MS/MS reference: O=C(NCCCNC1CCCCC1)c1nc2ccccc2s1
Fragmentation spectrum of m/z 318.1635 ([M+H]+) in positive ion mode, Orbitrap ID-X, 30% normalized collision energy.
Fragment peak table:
101.0708 / 3; 136.0214 / 9; 183.1491 / 11; 191.0271 / 14; 219.0586 / 100; 236.0851 / 3; 318.1632 / 28
